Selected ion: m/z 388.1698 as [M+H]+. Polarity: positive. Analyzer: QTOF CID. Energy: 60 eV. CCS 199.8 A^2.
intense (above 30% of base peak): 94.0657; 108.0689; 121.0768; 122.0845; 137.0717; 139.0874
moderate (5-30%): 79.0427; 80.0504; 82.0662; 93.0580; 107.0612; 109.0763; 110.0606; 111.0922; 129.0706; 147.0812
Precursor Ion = C20H26N3O3S+
Formula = C20H25N3O3S
Rdbe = 10
Smiles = CN(C)c1ccc(S(=O)(=O)N2CCC3(CC2)OCCc2ccccc23)cn1
Name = 5-({3,4-dihydrospiro[2-benzopyran-1,4'-piperidin]-1'-yl}sulfonyl)-N,N-dimethylpyridin-2-amine
